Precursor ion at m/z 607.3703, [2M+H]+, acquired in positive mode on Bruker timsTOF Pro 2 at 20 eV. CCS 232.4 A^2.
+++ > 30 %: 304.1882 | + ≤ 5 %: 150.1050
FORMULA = C14H21N7O
SMILES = C1CCC(n2cc(CNCC)nn2)C(=O)N1c1cnn(C)c1
